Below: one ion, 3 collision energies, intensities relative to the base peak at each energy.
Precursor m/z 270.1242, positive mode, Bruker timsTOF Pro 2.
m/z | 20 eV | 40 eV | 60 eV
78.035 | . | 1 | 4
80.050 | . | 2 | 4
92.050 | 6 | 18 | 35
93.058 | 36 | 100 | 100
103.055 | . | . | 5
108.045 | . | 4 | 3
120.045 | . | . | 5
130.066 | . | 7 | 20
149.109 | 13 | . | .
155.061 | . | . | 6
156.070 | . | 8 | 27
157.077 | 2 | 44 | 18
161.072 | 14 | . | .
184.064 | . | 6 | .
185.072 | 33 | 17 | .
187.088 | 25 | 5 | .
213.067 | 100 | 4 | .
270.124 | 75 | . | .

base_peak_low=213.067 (C12H9N2O2+); base_peak_high=93.058 (C6H7N+)
{"adduct": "[M+H]+", "fragments": "213.067 C12H9N2O2+; 187.088 C11H11N2O+; 185.072 C11H9N2O+; 161.072 C9H9N2O+; 157.077 C10H9N2+; 156.070 C10H8N2+; 149.109 C9H13N2+; 93.058 C6H7N+", "formula": "C15H15N3O2", "name": "N-cyclopropyl-3-[(pyridin-4-yl)methoxy]pyridine-2-carboxamide", "smiles": "O=C(NC1CC1)c1ncccc1OCc1ccncc1"}
